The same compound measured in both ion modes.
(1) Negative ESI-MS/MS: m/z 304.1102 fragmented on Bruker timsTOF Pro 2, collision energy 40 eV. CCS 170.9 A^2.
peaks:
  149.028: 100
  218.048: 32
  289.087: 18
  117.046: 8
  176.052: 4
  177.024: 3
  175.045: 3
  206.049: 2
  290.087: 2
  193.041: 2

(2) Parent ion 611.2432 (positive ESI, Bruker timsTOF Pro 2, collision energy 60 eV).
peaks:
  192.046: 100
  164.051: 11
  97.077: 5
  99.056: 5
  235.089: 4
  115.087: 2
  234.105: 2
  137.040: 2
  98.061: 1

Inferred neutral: 305.1175 from 304.1102 as [M-H]-, 305.1180 from 611.2432 as [2M+H]+
1. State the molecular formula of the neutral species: C15H16FN3O3
2. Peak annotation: from the [M-H]- precursor, 289.087 C14H12FN3O3-, 177.024 C9H4FNO2-, 176.052 C10H7FNO-, 149.028 C8H4FNO-
3. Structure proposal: COc1ccc(F)c2[nH]c(C(=O)N3CCNC(=O)CC3)cc12
